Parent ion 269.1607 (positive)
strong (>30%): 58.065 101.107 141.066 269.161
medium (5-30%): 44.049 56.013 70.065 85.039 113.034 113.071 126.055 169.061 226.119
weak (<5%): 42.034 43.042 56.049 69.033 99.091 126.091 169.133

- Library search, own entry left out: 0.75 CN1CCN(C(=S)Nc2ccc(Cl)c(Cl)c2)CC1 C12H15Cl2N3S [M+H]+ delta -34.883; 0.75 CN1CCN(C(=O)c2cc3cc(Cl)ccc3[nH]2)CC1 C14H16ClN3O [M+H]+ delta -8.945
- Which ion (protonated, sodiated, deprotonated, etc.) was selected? [M+H]+
- Formula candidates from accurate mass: C12H20N4O3 (-0.4 ppm), C7H21ClN8O (+2.8 ppm), C11H24O7 (+4.6 ppm), C9H21FN4O4 (-4.7 ppm); 5 CHNOPSFCl formulas within 5 ppm
- Proposed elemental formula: C12H20N4O3
- Best-matching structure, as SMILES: CN1CCN(C(=O)CCCN2C(=O)CNC2=O)CC1
- Which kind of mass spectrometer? Orbitrap ID-X, MSn scans merged into one pseudo-MS2
- CE: merged NCE 20/30/40/60
